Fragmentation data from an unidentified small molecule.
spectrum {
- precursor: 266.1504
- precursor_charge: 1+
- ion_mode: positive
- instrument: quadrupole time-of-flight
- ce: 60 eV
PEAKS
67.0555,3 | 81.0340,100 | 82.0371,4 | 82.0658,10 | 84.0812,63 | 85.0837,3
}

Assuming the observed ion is [M+H]+, M is 266.1504 - 1.0073 = 265.1431 Da.
Mass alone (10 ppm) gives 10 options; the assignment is C13H19N3O3, error +1.8 ppm, RDBE 6.
Product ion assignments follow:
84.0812 C5H10N+, loss of C8H10N2O3; tetrahydropyridinium (piperidine type)
82.0658 C5H8N+, loss of C8H12N2O3
81.0340 C5H5O+, loss of C8H15N3O2
Substructures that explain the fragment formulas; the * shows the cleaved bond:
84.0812 *C1CCCN(*)C1
82.0658 *C1CCCN(*)C1
81.0340 *Cc1ccco1
Thus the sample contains 3-acetamido-N-[(furan-2-yl)methyl]piperidine-1-carboxamide (C13H19N3O3), drawn as CC(=O)NC1CCCN(C(=O)NCc2ccco2)C1.
